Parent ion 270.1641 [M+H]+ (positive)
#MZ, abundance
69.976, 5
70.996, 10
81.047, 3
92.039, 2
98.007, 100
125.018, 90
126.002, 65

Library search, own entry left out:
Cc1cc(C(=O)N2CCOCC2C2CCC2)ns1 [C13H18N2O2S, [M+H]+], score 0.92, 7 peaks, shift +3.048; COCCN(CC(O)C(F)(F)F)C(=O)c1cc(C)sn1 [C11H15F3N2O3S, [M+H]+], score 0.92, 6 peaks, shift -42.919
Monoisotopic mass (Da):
269.1562
What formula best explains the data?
C13H23N3OS
Which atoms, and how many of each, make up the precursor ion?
C13H24N3OS+
Give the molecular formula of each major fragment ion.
126.002 C5H4NOS+, 125.018 C5H5N2S+, 98.007 C4H4NS+
Give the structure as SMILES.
CCC(C)C(CN(C)C)NC(=O)c1cc(C)sn1
MS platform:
Bruker timsTOF Pro 2
Collision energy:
60 eV
CCS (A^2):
166.4
